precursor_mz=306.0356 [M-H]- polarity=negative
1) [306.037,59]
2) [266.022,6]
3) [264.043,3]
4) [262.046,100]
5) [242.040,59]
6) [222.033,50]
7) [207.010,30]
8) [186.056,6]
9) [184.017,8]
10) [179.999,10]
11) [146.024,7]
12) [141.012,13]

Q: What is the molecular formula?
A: C12H12ClF2NO4
Q: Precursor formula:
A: C12H11ClF2NO4-
Q: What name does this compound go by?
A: 2-[(4-chloro-3-methoxyphenyl)formamido]-4,4-difluorobutanoic acid
Q: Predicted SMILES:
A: COc1cc(C(=O)NC(CC(F)F)C(=O)O)ccc1Cl
Q: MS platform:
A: Bruker timsTOF Pro 2
Q: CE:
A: stepped 20/40/60 eV
Q: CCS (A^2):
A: 167.5
